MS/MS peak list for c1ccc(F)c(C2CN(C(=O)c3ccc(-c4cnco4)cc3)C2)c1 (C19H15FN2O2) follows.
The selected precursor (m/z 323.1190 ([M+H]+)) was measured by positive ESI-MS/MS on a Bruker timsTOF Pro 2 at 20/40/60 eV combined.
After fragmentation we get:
{83.0298, 3}  {89.0391, 41}  {109.0454, 21}  {116.0501, 15}  {117.0340, 5}  {144.0447, 11}  {171.0558, 4}  {172.0403, 100}  {201.0664, 5}  {323.1201, 89}
Ion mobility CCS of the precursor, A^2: 179.1
